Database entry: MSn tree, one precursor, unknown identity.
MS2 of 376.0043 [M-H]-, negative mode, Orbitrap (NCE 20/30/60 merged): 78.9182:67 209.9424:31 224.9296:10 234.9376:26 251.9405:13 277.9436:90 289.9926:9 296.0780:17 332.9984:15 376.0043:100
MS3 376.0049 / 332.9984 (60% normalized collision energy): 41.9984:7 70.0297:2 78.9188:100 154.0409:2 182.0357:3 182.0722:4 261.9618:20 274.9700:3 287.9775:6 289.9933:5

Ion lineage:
C14H11BrN5O3-, minus CHNO gives C13H10BrN4O2-
1. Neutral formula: C14H12BrN5O3
2. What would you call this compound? 6-bromo-4-[3-(6-oxopiperidin-3-yl)-1,2,4-oxadiazol-5-yl]-2,3-dihydro-1H-1,3-benzodiazol-2-one
3. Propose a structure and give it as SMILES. O=C1CCC(c2noc(-c3cc(Br)cc4[nH]c(=O)[nH]c34)n2)CN1
